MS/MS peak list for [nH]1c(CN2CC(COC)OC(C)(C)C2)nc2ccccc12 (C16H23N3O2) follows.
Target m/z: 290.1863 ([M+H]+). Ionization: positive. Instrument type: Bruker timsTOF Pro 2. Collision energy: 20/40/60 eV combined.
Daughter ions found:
Big peaks, over 30%	172.1338 / 290.1867
Mid-size peaks, 5 to 30%	84.0816 / 98.0971 / 131.0612 / 160.1337 / 218.1290
Small peaks, up to 5%	85.0888 / 104.0502 / 114.0920 / 119.0608 / 140.1076
CCS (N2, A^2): 169.5
